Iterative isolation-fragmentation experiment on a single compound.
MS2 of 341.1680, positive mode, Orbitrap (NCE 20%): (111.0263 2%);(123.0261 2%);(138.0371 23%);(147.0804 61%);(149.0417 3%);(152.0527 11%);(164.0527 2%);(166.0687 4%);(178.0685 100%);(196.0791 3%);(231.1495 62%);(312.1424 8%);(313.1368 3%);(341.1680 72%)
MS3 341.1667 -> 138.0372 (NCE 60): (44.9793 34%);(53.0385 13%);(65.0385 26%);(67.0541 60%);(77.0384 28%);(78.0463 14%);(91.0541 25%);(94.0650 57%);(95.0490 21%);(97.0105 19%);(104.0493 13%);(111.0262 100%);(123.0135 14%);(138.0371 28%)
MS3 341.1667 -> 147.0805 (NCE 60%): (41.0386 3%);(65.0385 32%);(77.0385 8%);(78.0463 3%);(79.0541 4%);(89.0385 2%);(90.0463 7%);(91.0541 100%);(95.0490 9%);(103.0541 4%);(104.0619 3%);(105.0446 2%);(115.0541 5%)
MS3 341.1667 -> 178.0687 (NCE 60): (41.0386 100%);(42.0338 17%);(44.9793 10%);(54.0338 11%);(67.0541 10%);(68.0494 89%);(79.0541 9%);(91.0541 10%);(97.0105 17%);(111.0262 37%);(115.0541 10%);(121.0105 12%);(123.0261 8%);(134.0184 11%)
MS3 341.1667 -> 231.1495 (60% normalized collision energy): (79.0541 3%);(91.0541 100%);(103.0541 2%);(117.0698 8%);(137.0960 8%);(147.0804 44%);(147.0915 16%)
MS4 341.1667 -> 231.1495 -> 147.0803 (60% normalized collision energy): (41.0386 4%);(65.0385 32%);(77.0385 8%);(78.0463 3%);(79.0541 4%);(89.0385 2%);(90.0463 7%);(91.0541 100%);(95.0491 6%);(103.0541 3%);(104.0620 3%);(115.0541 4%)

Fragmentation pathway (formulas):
C20H25N2OS+ -(C13H17NO)-> C7H8NS+
C20H25N2OS+ -(C10H14N2S)-> C10H11O+
C20H25N2OS+ -(C10H13NO)-> C10H12NS+
C20H25N2OS+ -(C6H6S)-> C14H19N2O+ -(C4H8N2)-> C10H11O+
Adduct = [M+H]+
Formula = C20H24N2OS
Smiles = c1csc2c1CN(C1CN(C(=O)c3ccc(CCC)cc3)C1)CC2
